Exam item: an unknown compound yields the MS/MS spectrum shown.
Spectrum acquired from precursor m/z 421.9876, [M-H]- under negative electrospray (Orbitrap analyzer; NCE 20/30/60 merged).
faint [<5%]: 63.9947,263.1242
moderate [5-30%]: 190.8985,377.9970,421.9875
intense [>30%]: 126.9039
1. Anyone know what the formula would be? C17H14INO4
2. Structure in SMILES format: CC(C)c1cc2oc(=O)c(I)c(O)c2c(=O)n1-c1ccccc1
